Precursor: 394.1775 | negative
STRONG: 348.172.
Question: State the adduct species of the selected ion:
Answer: [M+HCOO]-
Question: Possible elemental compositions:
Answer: C15H28ClF4NO (-0.7 ppm), C21H23N3O2 (+0.8 ppm), C14H23N9S (-1.2 ppm), C18H27ClF3N (+2.5 ppm), C16H24ClN7 (+3.2 ppm); 20 CHNOPSFCl formulas within 5 ppm
Question: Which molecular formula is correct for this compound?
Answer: C21H23N3O2
Question: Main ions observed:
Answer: 348.172 C21H22N3O2-
Question: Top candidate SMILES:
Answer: CC1CCC(O)CN1C(=O)Nc1c(-c2ccccc2)[nH]c2ccccc12
Question: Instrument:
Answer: Orbitrap ID-X
Question: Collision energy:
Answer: NCE 15
